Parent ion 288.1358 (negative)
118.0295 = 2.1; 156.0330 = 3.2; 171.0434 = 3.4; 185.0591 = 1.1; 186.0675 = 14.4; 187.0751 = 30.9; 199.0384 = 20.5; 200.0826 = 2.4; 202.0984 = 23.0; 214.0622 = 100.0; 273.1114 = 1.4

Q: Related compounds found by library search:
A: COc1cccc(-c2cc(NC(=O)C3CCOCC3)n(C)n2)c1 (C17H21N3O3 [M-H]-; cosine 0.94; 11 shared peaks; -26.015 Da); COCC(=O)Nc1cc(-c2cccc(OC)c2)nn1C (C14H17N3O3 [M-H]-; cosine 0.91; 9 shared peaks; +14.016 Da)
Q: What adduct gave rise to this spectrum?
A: [M-H]-
Q: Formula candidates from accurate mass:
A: C15H19N3O3 (+1.5 ppm), C13H21F2N3S (+2.3 ppm), C12H20FN3O4 (-2.4 ppm), C12H23ClF3NO (+3.6 ppm), C8H16FN9O2 (+6.8 ppm); 19 CHNOPSFCl formulas within 10 ppm
Q: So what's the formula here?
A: C15H19N3O3
Q: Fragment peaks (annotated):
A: 214.0622 C11H8N3O2-; 202.0984 C11H12N3O-; 186.0675 C10H8N3O-
Q: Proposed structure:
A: CCOCC(=O)Nc1cc(-c2cccc(OC)c2)nn1C
Q: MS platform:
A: Bruker timsTOF Pro 2
Q: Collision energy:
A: 40 eV
Q: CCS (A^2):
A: 177.6
